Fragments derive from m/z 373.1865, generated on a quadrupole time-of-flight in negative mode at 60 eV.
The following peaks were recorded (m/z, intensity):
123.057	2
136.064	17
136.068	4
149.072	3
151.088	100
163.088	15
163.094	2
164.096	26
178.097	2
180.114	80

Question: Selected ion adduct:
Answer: [M-H]-
Question: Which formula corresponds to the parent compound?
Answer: C17H25F3N4O2
Question: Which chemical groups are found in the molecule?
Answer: urea; trifluoromethyl
Question: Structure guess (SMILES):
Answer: CCc1n[nH]c(=O)c(CNC(=O)NC2CCC(C(F)(F)F)CC2)c1CC
Question: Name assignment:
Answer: 3-[(5,6-diethyl-3-oxo-2,3-dihydropyridazin-4-yl)methyl]-1-[4-(trifluoromethyl)cyclohexyl]urea
